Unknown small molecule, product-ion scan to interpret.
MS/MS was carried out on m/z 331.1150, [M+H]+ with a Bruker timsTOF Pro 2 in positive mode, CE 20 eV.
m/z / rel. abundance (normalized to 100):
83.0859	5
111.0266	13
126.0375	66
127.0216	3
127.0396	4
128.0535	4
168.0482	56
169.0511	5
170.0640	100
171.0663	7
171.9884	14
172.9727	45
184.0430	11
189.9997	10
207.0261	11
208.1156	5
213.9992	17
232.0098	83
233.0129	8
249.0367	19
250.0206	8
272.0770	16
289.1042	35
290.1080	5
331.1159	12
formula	C14H22N2O3S2
smiles	C(Cc1ccc(S(=O)(=O)NCC2CCCC2)s1)NC(C)=O
name	N-(2-{5-[(cyclopentylmethyl)sulfamoyl]thiophen-2-yl}ethyl)acetamide
